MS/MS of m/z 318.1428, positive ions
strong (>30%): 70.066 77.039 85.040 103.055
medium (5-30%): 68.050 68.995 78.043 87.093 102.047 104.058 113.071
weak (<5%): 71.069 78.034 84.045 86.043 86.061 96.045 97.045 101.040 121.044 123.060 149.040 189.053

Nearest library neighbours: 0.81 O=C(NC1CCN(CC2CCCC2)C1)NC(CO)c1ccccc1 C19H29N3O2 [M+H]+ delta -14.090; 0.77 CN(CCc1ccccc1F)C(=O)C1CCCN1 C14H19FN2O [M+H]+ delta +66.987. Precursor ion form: [M+H]+. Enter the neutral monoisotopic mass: 317.1351. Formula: C14H18F3N3O2. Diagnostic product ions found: 77.039 = phenyl, 70.066 = pyrrolinium (proline/pyrrolidine immonium). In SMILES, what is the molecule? CC(NC(=O)N1CCC(N)C1)c1cccc(OC(F)(F)F)c1. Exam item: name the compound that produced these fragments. (3S)-3-amino-N-{1-[3-(trifluoromethoxy)phenyl]ethyl}pyrrolidine-1-carboxamide. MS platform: Bruker timsTOF Pro 2. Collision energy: 60 eV. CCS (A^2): 169.2.
